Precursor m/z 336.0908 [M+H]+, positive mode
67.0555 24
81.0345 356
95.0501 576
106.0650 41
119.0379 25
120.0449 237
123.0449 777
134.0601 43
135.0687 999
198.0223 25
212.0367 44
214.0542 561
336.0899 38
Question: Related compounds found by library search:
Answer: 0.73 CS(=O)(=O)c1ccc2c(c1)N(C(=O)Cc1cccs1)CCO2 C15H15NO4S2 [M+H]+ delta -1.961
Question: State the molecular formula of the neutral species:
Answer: C16H17NO5S
Question: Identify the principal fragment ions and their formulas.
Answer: 214.0542 C9H12NO3S+; 135.0687 C8H9NO+; 123.0449 C7H7O2+; 95.0501 C6H7O+; 81.0345 C5H5O+
Question: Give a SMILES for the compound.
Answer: CS(=O)(=O)c1ccc2c(c1)N(C(=O)CCc1ccoc1)CCO2
Question: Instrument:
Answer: Bruker timsTOF Pro 2
Question: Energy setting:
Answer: stepped 20/40/60 eV
Question: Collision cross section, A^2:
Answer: 179.2
